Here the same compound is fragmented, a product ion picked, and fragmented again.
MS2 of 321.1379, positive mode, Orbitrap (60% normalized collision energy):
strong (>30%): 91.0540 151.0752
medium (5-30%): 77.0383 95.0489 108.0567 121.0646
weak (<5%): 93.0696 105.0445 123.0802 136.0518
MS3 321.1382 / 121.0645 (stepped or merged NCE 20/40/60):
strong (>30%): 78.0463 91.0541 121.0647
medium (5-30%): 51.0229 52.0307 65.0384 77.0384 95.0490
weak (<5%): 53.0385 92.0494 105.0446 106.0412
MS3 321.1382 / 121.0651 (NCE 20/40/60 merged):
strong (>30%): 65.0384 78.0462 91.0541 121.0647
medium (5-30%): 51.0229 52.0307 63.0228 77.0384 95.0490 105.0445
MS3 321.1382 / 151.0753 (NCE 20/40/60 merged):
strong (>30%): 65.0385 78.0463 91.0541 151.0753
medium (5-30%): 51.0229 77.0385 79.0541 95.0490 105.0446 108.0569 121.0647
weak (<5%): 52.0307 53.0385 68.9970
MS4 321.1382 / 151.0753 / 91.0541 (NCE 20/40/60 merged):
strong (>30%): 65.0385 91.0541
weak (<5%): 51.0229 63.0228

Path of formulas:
C15H21N4O2S+, minus C7H12N4OS gives C8H9O+
C15H21N4O2S+, minus C7H12N4OS gives C8H9O+
C15H21N4O2S+, minus C6H10N4S gives C9H11O2+, minus C2H4O2 gives C7H7+
How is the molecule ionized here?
[M+H]+
Elemental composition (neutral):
C15H20N4O2S
Canonical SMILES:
COc1cc(CN2CCN(c3cnsn3)CC2)cc(OC)c1
